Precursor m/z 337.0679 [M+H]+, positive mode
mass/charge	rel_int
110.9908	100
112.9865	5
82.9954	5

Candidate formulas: C11H13FN2O9 (+0.3 ppm), C14H16Cl2F2N2O (-0.5 ppm), C15H16N2O3S2 (+1.2 ppm), C10H8F4N6O3 (+3.6 ppm); 113 CHNOPSFCl formulas within 10 ppm
Based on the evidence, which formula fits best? C15H16N2O3S2
Main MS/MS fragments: 110.9908 C5H3OS+, 82.9954 C4H3S+
functional_groups: carboxylic acid; amide; piperidine; thiophene; thiazole
Resolved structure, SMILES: Cc1nc(C2CCN(C(=O)c3ccsc3)CC2)sc1C(=O)O
Proper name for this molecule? 4-methyl-2-[1-(thiophene-3-carbonyl)piperidin-4-yl]-1,3-thiazole-5-carboxylic acid
Instrument: Bruker timsTOF Pro 2
CE: 40 eV
CCS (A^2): 173.8
